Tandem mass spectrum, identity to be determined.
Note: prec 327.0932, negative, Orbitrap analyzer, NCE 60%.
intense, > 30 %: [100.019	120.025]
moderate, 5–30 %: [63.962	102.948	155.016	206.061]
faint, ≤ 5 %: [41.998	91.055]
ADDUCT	[M-H]-
FORMULA	C21H13FN2O
SMILES	O=C(Nc1ccc2c(c1)Cc1ccccc1-2)c1ccc(C#N)cc1F
NAME	4-cyano-N-(9H-fluoren-2-yl)-2-fluorobenzamide
